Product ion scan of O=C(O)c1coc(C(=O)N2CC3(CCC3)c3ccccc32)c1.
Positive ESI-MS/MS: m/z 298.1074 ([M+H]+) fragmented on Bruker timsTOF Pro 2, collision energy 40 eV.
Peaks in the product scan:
• (92.998 0.13)
• (111.007 0.03)
• (117.058 0.03)
• (120.992 0.12)
• (125.024 0.03)
• (130.066 0.26)
• (139.003 1.00)
• (158.060 0.04)
• (270.076 0.09)
